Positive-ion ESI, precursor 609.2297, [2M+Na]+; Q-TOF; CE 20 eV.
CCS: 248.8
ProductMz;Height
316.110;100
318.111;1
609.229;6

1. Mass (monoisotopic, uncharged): 293.1198
2. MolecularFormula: C14H19N3O2S
